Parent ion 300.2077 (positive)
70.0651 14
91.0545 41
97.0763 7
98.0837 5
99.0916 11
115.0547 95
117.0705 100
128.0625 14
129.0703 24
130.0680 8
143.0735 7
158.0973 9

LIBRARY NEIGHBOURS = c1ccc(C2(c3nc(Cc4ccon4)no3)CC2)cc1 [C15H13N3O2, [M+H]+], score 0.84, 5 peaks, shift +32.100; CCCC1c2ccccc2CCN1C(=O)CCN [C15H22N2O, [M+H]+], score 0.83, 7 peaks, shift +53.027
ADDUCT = [M+H]+
CANDIDATE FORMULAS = C10H27ClFN7 (+1.2 ppm), C18H25N3O (+2.2 ppm), C8H26FN9S (-3.9 ppm), C15H29N3OS (-9.1 ppm); 11 CHNOPSFCl formulas within 10 ppm
FORMULA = C18H25N3O
DIAGNOSTIC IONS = 91.0545 = benzyl/tropylium
RDBE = 8
SMILES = O=C(CN1CCN(C2Cc3ccccc3C2)CC1)NC1CC1
INSTRUMENT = Bruker timsTOF Pro 2
COLLISION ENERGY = 60 eV
CCS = 173.4
